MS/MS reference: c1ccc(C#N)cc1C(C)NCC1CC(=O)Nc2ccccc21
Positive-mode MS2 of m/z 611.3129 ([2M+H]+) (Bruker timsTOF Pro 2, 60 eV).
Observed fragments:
high (>30%):
118.0655, 130.0658, 160.0764
mid (5-30%):
132.0815, 177.1034
low (<5%):
142.0660
